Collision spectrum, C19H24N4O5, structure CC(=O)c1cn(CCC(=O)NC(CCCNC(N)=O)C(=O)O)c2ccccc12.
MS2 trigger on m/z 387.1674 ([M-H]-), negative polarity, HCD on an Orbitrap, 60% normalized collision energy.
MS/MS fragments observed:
strong (>30%): 158.0598
medium (5-30%): 116.0496 131.0815 141.1022
weak (<5%): 41.9979 70.0291 83.0606 185.0917
